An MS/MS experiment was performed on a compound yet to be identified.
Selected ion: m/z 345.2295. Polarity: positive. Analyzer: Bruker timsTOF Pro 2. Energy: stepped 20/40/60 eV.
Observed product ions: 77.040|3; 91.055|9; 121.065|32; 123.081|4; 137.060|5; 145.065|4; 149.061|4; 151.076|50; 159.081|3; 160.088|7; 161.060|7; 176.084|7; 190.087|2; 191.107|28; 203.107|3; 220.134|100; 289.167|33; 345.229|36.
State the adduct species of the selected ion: [M+H]+. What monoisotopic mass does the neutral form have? 344.2212. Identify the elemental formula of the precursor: C19H29N4O2+. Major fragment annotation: 289.167 C15H21N4O2+, 220.134 C13H18NO2+, 191.107 C12H15O2+, 151.076 C9H11O2+, 121.065 C8H9O+. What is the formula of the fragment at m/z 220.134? C13H18NO2+. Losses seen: C4H8 (butene) to 289.167. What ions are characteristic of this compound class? 91.055 = benzyl/tropylium. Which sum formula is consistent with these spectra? C19H28N4O2. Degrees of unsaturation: 8. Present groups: methoxy, tertiary amine, benzene ring, pyrrolidine. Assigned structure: COc1ccc(OC)c(C2CCCN2Cc2ncnn2C(C)(C)C)c1.
